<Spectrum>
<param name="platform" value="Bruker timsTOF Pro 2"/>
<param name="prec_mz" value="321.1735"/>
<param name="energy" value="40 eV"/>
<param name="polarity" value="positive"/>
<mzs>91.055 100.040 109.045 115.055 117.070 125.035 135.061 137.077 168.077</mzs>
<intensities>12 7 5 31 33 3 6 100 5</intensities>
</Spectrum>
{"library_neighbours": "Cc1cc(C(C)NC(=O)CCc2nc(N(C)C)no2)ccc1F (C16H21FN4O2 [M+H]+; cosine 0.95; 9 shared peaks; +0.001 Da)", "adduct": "[M+H]+", "candidate_formulas": "C9H21FN10S (+2.1 ppm), C16H21FN4O2 (+4.3 ppm), C16H29FOS2 (+5.7 ppm), C21H21FN2 (-8.3 ppm), C9H18F2N10O (+9.1 ppm); 29 CHNOPSFCl formulas within 10 ppm", "formula": "C16H21FN4O2", "fragments": "137.077 C9H10F+; 135.061 C9H8F+; 117.070 C9H9+", "smiles": "Cc1ccc(C(C)NC(=O)CCc2nc(N(C)C)no2)cc1F"}
